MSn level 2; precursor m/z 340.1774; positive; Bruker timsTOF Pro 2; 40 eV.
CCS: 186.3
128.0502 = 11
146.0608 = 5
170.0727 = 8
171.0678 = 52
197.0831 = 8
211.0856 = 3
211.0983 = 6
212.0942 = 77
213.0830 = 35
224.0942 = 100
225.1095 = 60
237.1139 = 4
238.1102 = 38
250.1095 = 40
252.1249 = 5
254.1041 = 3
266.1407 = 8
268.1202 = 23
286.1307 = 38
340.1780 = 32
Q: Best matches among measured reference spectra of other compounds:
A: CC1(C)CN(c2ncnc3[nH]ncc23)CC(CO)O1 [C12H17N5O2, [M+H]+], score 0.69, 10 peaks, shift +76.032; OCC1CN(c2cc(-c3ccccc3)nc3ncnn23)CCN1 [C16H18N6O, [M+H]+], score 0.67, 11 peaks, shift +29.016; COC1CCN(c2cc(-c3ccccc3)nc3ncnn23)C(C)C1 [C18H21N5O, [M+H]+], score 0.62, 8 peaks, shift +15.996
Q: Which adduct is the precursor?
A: [M+H]+
Q: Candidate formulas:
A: C15H30FNO2S2 (-0.2 ppm), C18H21N5O2 (+1.8 ppm), C10H25N7O4S (+3.7 ppm); 33 CHNOPSFCl formulas within 10 ppm
Q: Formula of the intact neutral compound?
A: C18H21N5O2
Q: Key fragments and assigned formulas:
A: 286.1307 C14H16N5O2+, 250.1095 C14H12N5+, 238.1102 C13H12N5+, 224.0942 C12H10N5+, 212.0942 C11H10N5+
Q: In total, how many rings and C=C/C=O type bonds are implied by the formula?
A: 11
Q: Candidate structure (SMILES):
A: OC(CNc1cc(-c2ccccc2)nc2ncnn12)COCC1CC1
